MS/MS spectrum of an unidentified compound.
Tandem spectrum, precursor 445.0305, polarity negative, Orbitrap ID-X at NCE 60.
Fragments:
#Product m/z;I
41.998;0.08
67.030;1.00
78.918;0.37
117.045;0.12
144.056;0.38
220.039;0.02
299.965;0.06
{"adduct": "[M-H]-", "formula": "C22H15BrN4O2", "smiles": "O=C(Nc1ccc(C(=O)c2ccc(Br)cc2)cc1)c1ccc(-n2cccn2)nc1"}
